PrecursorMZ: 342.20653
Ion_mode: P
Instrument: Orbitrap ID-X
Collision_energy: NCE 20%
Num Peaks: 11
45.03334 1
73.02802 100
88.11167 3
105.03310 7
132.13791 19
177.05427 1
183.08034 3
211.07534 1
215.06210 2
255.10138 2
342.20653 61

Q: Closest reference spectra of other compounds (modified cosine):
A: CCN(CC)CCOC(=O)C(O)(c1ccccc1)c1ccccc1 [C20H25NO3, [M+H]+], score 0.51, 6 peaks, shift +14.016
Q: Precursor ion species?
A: [M]+
Q: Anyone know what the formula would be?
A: C21H28NO3+
Q: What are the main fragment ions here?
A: 183.08034 C13H11O+; 132.13791 C7H18NO+; 105.03310 C7H5O+; 88.11167 C5H14N+; 73.02802 C3H5O2+
Q: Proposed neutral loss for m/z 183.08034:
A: C8H17NO2
Q: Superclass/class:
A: Benzenoids > Benzene and substituted derivatives > Diphenylmethanes
Q: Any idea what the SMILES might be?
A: CC[N+](C)(CC)CCOC(=O)C(O)(c1ccccc1)c1ccccc1
Q: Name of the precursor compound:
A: Methylbenactyzium
